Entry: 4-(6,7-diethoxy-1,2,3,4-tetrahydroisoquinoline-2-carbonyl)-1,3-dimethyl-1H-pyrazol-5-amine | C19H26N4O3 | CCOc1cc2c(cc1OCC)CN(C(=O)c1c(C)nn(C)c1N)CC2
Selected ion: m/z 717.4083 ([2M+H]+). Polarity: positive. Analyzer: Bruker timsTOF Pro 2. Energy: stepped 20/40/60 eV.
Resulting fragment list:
89.059,0.02|138.066,0.25 C6H8N3O+|167.092,0.03 C7H11N4O+|359.210,1.00 C19H27N4O3+
